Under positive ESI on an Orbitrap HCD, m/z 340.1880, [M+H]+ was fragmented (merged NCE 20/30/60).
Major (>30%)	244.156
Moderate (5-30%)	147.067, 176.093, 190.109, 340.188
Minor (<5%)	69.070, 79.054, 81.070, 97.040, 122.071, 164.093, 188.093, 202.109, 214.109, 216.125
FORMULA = C17H21N7O
SMILES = Cc1nc(N2CCC(Cn3cnccc3=O)CC2)c2cnn(C)c2n1
NAME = 3-[(1-{1,6-dimethyl-1H-pyrazolo[3,4-d]pyrimidin-4-yl}piperidin-4-yl)methyl]-3,4-dihydropyrimidin-4-one
